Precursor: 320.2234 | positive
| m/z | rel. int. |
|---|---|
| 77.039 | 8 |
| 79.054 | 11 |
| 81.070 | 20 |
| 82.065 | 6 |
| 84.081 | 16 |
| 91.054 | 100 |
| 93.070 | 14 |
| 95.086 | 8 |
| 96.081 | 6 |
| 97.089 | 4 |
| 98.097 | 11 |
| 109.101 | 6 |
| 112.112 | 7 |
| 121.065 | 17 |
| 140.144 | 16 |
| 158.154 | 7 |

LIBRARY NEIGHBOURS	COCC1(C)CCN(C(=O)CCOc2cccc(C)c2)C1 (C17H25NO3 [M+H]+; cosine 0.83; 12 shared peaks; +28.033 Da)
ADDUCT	[M+H]+
FORMULA	C19H29NO3
SMILES	Cc1cccc(OCCC(=O)N2CCCC(CO)(C(C)C)C2)c1
INSTRUMENT	Bruker timsTOF Pro 2
COLLISION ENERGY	60 eV
